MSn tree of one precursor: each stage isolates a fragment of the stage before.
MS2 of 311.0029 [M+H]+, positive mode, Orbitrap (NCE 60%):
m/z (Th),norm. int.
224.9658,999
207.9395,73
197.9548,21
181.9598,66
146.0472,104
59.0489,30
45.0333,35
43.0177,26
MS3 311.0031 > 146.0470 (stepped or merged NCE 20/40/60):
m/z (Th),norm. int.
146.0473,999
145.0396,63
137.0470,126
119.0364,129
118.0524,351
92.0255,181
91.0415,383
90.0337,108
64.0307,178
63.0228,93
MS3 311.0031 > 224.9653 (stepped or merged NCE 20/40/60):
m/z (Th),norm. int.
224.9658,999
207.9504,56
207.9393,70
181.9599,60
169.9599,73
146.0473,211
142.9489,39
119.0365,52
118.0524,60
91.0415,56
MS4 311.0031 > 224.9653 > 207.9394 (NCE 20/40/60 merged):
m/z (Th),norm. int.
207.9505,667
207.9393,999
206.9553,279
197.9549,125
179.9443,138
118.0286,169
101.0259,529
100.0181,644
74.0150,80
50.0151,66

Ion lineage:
C12H12BrN2O3+ -(C4H6BrO2)-> C8H6N2O+
C12H12BrN2O3+ -(C4H6O2)-> C8H6BrN2O+ -(H3N)-> C8H3BrNO+
FORMULA: C12H11BrN2O3
SMILES: CC(Cn1cnc2ccc(Br)cc2c1=O)C(=O)O
